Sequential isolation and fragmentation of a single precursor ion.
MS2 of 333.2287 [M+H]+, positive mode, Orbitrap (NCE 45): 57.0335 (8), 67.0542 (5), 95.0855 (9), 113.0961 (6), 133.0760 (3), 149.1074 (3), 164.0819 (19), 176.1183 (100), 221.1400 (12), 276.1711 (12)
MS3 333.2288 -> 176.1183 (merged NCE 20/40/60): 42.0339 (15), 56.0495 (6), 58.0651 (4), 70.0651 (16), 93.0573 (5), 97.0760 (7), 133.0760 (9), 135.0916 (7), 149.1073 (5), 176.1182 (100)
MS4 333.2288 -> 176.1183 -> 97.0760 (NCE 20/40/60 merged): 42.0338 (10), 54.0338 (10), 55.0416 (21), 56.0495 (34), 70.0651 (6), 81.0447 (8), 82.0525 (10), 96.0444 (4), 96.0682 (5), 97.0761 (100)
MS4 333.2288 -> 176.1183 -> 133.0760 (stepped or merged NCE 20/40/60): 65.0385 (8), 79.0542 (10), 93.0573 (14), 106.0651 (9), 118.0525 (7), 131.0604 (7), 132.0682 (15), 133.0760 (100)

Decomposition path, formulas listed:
C18H29N4O2+ -(C8H15NO2)-> C10H14N3+ -(C5H5N)-> C5H9N2+
C18H29N4O2+ -(C8H15NO2)-> C10H14N3+ -(C2H5N)-> C8H9N2+
Formula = C18H28N4O2
Smiles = CN1CCN(c2cccc(C(=O)NCC3(C)CCCCO3)n2)CC1
